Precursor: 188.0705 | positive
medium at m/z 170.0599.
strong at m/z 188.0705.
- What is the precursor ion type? [M+H]+
- Formula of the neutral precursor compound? C11H9NO2
- Exercise: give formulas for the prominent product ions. 170.0599 C11H8NO+
- Which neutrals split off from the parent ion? H2O (water) to 170.0599
- Functional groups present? carboxylic acid, benzene ring, pyridine
- Best-matching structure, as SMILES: O=C(O)Cc1cnc2ccccc2c1
- Molecule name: 2-(QUINOLIN-3-YL)ACETIC ACID
- Instrument: Orbitrap ID-X
- CE: 20% (normalized)
